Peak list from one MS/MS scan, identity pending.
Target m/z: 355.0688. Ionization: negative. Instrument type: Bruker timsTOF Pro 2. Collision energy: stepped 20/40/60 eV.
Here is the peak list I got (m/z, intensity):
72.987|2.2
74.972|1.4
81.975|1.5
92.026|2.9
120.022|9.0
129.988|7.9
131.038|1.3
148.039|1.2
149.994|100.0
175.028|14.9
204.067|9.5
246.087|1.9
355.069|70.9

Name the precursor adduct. [M-H]-. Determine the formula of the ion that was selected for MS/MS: C14H13F2N4O3S-. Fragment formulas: 204.067 C11H10NO3-, 149.994 C3H2F2N3S-, 129.988 C3HFN3S-. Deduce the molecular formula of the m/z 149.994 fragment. C3H2F2N3S-. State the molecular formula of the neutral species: C14H14F2N4O3S. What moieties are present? amide, benzene ring. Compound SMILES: FC(F)c1nnc(NC(=O)CNC(=O)c2ccc(OCC)cc2)s1. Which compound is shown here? N-[5-(difluoromethyl)-1,3,4-thiadiazol-2-yl]-2-[(4-ethoxyphenyl)formamido]acetamide.
